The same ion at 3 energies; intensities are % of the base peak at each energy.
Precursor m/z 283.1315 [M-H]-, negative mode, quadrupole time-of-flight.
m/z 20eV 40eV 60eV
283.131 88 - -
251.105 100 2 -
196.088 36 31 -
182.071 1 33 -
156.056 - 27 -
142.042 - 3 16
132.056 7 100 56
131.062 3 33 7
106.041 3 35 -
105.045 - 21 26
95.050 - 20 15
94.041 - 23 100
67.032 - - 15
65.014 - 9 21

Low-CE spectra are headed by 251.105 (C13H11N6-); high-CE spectra are headed by 94.041 (C4H4N3-).
{"fragments": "251.105 C13H11N6-, 196.088 C12H10N3-, 156.056 C9H6N3-, 142.042 C8H4N3-, 132.056 C7H6N3-, 131.062 C8H7N2-, 106.041 C5H4N3-, 105.045 C6H5N2-", "formula": "C14H16N6O", "smiles": "COC1CN(c2nccc(C)c2C#N)CC1c1c[nH]nn1"}
